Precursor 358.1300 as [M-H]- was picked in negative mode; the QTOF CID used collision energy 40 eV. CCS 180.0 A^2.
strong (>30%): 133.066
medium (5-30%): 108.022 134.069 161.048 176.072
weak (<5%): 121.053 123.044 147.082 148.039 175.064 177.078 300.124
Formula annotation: C19H21NO6
Give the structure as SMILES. COc1ccc(OC(C)C(=O)Nc2ccc(OCC(=O)O)cc2C)cc1
